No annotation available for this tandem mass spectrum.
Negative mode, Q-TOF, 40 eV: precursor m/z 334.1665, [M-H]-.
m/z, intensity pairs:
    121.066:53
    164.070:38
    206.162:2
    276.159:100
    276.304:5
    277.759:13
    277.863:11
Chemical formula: C18H25NO5. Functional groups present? carboxylic acid; amide; benzene ring. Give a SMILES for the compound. CCC1(NC(=O)c2cc(C)c(OCC(=O)O)c(C)c2)CCOCC1.
